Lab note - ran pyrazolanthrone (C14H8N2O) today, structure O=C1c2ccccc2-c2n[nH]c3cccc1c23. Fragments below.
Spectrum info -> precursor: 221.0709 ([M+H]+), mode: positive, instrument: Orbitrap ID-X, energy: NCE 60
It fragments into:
large (above 30% of base peak): m/z 165.070, 166.065
medium (5-30%): m/z 139.054, 140.049, 164.062, 192.069 [C13H8N2+], 221.072 [C14H9N2O+]
